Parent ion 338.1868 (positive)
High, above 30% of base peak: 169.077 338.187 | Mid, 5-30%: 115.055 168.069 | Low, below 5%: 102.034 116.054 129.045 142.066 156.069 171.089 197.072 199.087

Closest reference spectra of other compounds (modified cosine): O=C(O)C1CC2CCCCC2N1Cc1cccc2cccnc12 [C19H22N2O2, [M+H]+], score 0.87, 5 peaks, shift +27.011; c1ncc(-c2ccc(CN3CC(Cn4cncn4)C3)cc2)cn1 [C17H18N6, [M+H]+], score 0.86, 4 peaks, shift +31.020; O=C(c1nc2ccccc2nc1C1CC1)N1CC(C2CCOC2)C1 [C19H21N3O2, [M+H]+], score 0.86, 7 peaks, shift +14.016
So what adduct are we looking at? [M+H]+
Suggest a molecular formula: C20H23N3O2
What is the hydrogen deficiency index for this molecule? 11
Functional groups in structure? amide, benzene ring, pyrrolidine
Annotation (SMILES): O=C(c1nc2ccccc2nc1C1CC1)N1CCC(C2CCOC2)C1
MS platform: Bruker timsTOF Pro 2
Which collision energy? stepped 20/40/60 eV
CCS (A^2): 178.2
